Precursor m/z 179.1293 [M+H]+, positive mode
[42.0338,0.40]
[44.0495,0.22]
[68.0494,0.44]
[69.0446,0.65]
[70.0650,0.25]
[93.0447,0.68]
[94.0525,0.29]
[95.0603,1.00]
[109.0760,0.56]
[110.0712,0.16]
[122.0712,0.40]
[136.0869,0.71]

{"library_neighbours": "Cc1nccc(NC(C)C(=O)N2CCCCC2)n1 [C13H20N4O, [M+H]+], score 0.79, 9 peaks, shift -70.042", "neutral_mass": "178.1218", "formula": "C9H14N4", "fragments": "136.0869 C7H10N3+, 95.0603 C5H7N2+, 93.0447 C5H5N2+", "rdbe": "5", "groups": "secondary amine; piperazine; pyrimidine", "smiles": "Cc1nccc(N2CCNCC2)n1", "instrument": "Orbitrap ID-X", "collision_energy": "60% (normalized)"}
